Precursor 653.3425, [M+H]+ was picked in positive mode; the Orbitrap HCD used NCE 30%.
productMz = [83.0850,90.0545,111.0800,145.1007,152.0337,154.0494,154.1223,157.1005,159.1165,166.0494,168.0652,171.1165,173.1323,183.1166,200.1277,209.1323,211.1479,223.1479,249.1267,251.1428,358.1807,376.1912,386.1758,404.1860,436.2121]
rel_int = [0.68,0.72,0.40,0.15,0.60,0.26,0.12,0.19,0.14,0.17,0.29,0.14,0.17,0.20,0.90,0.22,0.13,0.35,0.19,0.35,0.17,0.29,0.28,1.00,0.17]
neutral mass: 652.3360
formula: C36H48N2O9
smiles: CC1C(OC(=O)C(C)NC(=O)C2CCCCC2)CC=CC=CC=CC(OC)CC(=O)NC2=CC(=O)C(O)=C(CCC=C(C)C1O)C2=O
name: Hydroxymycotrienin A
